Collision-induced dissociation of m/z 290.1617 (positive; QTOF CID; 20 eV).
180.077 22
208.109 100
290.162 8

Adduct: [M+H]+
Neutral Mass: 289.1539
Formula: C14H19N5O2
Fragments: 208.109 C10H14N3O2+; 180.077 C8H10N3O2+
Smiles: CCOC(=O)c1cnc(NCCn2ccnc2C)nc1C
